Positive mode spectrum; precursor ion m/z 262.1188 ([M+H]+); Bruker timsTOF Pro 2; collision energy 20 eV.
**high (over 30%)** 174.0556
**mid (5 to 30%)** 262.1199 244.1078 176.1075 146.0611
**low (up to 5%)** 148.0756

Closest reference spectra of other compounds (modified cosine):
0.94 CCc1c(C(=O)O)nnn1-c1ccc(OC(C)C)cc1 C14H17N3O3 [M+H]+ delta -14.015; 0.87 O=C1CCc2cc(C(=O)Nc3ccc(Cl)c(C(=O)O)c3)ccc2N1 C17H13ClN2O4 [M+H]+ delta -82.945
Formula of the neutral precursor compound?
C13H15N3O3
Predicted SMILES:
Cc1c(C(=O)O)nnn1-c1ccc(OC(C)C)cc1
